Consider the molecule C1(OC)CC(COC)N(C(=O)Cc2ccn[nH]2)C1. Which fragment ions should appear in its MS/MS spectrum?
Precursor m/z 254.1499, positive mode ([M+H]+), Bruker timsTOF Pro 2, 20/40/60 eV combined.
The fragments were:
data = [(81.045, 100.0, "C4H5N2+"), (222.124, 87.6, "C11H16N3O2+"), (146.118, 81.0, "C7H16NO2+"), (114.092, 69.4, "C6H12NO+"), (254.150, 50.5, "C12H20N3O3+"), (82.065, 38.9, "C5H8N+"), (80.050, 9.9, "C5H6N+"), (190.098, 7.6, "C10H12N3O+")]
CCS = 154.0
